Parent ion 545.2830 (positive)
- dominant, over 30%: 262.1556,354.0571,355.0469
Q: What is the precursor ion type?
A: [2M+Na]+
Q: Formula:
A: C14H19N3O2
Q: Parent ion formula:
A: C28H38N6NaO4+
Q: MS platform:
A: Bruker timsTOF Pro 2
Q: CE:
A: 20 eV
Q: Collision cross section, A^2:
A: 225.0
